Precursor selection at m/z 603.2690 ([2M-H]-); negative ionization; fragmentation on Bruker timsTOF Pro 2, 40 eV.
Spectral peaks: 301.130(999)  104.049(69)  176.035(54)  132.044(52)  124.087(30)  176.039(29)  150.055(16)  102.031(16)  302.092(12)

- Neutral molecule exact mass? 302.1379
- State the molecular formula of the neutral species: C15H18N4O3
- Top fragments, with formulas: 301.130 C15H17N4O3-, 176.035 C9H6NO3-, 132.044 C8H6NO-, 104.049 C7H6N-
- Proposed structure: c1(C)c(NC(=O)NCc2cccc(C(=O)O)c2)c(C)nn1C
